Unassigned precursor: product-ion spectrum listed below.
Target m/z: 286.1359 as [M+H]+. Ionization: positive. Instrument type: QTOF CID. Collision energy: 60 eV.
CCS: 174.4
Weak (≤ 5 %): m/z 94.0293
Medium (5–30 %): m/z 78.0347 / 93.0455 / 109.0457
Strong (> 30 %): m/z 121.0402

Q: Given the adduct [M+H]+, what is the neutral mass? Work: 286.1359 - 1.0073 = 285.1286 Da.
Mass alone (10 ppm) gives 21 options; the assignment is C16H16FN3O, error +3.1 ppm, RDBE 10.
Breaking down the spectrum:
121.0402 C6H5N2O+, loss of C10H12FN
109.0457 C7H6F+, loss of C9H11N3O; fluorobenzyl
94.0293 C5H4NO+, loss of C11H13FN2
Interpreted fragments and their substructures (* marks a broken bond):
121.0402 *C(=O)Nc1cccnc1
109.0457 *C(*)c1cccc(F)c1
94.0293 *C(=O)N1CCC(*)C1
This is 3-(3-fluorophenyl)-N-(pyridin-3-yl)pyrrolidine-1-carboxamide (C16H16FN3O): O=C(Nc1cccnc1)N1CCC(c2cccc(F)c2)C1
